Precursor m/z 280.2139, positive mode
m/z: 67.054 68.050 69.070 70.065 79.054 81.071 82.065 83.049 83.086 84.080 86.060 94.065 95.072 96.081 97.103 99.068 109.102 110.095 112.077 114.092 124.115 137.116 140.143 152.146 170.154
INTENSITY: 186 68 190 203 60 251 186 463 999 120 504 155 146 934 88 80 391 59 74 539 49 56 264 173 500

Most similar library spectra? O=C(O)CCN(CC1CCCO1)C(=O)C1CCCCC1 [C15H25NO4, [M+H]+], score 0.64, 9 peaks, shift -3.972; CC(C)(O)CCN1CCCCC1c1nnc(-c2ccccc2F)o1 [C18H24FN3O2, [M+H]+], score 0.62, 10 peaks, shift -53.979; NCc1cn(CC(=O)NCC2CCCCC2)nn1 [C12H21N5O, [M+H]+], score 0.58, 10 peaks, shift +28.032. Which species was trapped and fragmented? [M+H]+. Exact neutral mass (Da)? 279.2059. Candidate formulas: C11H26FN5O2 (-1.5 ppm), C14H25N5O (+2.6 ppm), C11H29N5OS (-9.5 ppm); 6 CHNOPSFCl formulas within 10 ppm. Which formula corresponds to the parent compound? C14H25N5O. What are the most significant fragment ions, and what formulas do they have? 114.092 C6H12NO+; 96.081 C6H10N+; 83.086 C6H11+. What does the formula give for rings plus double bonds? 5. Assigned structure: N1(Cc2nnnn2C2CC2)CCC(C(C)(C)C)C(O)C1. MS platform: Bruker timsTOF Pro 2. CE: 60 eV. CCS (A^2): 171.6.
